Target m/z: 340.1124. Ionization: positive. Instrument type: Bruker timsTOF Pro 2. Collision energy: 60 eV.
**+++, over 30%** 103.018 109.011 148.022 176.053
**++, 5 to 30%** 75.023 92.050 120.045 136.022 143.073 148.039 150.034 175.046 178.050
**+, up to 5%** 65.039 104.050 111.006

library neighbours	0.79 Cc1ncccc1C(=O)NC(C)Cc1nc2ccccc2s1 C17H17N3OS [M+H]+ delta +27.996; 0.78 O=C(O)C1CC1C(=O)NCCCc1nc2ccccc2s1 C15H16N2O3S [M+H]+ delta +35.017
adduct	[M+H]+
formula	C18H17N3O2S
precursor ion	C18H18N3O2S+
fragments	176.053 C10H10NS+; 148.022 C8H6NS+; 103.018 C7H3O+
smiles	c1(C(=O)NC(C)Cc2nc3ccccc3s2)ccc(C(N)=O)cc1
name	N1-[1-(1,3-benzothiazol-2-yl)propan-2-yl]benzene-1,4-dicarboxamide
